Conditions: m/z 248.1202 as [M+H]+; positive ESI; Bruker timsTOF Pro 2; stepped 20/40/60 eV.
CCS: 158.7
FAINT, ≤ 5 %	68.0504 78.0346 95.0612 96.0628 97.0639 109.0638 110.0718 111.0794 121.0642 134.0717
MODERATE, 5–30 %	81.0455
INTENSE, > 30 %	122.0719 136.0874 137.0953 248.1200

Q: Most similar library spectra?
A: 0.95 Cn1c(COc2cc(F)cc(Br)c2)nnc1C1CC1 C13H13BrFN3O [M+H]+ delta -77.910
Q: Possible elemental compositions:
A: C13H14FN3O (+3.4 ppm), C12H19ClFNO (-4.0 ppm), C7H16F3N3O3 (-5.9 ppm); 11 CHNOPSFCl formulas within 10 ppm
Q: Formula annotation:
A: C13H14FN3O
Q: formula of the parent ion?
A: C13H15FN3O+
Q: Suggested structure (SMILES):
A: Cn1c(COc2cccc(F)c2)nnc1C1CC1
